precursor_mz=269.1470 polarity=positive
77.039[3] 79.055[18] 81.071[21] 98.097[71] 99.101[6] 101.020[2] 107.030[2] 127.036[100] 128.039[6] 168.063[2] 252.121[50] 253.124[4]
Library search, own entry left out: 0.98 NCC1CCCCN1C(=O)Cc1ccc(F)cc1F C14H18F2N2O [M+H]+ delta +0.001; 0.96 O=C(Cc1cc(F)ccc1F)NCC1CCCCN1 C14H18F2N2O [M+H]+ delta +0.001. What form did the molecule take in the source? [M+H]+. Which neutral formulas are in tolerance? C13H23ClF2O (-3.1 ppm), C14H18F2N2O (+3.7 ppm), C7H21N6O3P (-5.8 ppm); 17 CHNOPSFCl formulas within 10 ppm. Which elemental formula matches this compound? C14H18F2N2O. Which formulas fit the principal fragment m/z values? 252.121 C14H16F2NO+; 127.036 C7H5F2+; 98.097 C6H12N+; 81.071 C6H9+; 77.039 C6H5+. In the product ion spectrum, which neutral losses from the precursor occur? H3N (ammonia) to 252.121. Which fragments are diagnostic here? 77.039 = phenyl. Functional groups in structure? amide; primary amine; benzene ring; piperidine; aryl fluoride. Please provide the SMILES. NCC1CCCCN1C(=O)Cc1ccc(F)c(F)c1. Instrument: Bruker timsTOF Pro 2. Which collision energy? 40 eV.
